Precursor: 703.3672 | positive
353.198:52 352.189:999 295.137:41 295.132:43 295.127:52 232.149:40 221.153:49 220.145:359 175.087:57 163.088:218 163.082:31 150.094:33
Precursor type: [2M+H]+
Formula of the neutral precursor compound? C18H21N7O
Structural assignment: Cn1ccnc1C1C(CNc2nccc(C#N)n2)CCC(=O)N1C1CC1
Which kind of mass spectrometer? Bruker timsTOF Pro 2
CE: stepped 20/40/60 eV
Collision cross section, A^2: 256.6
